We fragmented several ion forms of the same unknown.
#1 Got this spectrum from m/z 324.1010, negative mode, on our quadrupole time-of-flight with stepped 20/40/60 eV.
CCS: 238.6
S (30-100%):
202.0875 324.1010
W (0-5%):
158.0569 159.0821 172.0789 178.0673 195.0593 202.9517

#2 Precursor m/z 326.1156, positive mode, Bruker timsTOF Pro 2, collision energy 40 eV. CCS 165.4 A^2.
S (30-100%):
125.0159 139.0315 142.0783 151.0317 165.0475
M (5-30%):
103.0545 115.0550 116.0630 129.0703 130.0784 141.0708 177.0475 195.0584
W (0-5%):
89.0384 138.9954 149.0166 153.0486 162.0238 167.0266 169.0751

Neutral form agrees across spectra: 325.1083 from 324.1010 as [M-H]-, 325.1083 from 326.1156 as [M+H]+.
Formula: C16H20ClNO4
Fragments: from the [M-H]- precursor, 202.0875 C12H12NO2-; 195.0593 C11H12ClO-; 159.0821 C11H11O-
Smiles: CC(CNC(=O)C1(c2ccccc2Cl)CCOCC1)C(=O)O
Name: 3-{[4-(2-chlorophenyl)oxan-4-yl]formamido}-2-methylpropanoic acid
